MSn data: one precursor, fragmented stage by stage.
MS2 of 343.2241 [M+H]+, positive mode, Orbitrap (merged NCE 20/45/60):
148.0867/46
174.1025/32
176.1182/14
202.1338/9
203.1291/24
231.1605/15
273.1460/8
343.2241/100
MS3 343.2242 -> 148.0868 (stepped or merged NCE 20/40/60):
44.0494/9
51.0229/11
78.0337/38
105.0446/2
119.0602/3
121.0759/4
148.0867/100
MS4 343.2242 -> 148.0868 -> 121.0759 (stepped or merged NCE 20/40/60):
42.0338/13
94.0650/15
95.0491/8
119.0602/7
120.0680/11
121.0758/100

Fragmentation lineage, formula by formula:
C18H27N6O+ -(C10H17N3O)-> C8H10N3+ -(CHN)-> C7H9N2+
Determine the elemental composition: C18H26N6O. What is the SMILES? CC(C)c1noc(CN2CCN(c3cc(C4CCC4)ncn3)CC2)n1.
